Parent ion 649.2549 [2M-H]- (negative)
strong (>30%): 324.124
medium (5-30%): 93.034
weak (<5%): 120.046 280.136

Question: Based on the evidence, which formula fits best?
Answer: C19H19NO4
Question: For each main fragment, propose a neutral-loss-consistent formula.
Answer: 324.124 C19H18NO4-; 93.034 C6H5O-
Question: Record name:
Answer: 3-(4-phenoxypiperidine-1-carbonyl)benzoic acid
Question: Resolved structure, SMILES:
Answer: O=C(O)c1cccc(C(=O)N2CCC(Oc3ccccc3)CC2)c1
Question: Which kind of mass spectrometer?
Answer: Bruker timsTOF Pro 2
Question: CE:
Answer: stepped 20/40/60 eV
Question: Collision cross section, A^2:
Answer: 262.4
